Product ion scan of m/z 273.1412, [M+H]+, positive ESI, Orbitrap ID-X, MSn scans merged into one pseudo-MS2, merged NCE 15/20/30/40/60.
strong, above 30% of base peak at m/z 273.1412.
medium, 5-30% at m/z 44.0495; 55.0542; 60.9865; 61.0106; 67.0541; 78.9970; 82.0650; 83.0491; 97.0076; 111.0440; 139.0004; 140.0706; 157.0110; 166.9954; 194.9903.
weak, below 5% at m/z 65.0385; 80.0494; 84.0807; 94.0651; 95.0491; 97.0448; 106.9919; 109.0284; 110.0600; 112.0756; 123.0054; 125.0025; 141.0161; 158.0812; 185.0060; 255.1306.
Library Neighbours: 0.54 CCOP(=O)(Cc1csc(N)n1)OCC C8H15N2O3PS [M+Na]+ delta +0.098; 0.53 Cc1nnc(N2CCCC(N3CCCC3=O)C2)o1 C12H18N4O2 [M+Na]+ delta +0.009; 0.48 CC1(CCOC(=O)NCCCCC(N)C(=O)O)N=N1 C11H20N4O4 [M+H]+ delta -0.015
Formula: C13H18F2N2O2
Fragments: 111.0440 C6H7O2+, 83.0491 C5H7O+, 44.0495 C2H6N+
Rdbe: 5
Smiles: O=C(NC1CC2(C1)CC2(F)F)C12CNCC1COC2
